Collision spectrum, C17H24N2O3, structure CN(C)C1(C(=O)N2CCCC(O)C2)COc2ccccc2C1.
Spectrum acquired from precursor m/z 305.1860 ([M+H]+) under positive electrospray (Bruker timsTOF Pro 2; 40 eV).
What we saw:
<peaks>
105.070; 0.030 (C8H9+)
131.050; 0.369 (C9H7O+)
133.065; 0.049 (C9H9O+)
148.112; 0.096 (C10H14N+)
160.076; 0.062 (C10H10NO+)
161.084; 0.110 (C10H11NO+)
174.092; 0.049 (C11H12NO+)
176.108; 1.000 (C11H14NO+)
</peaks>
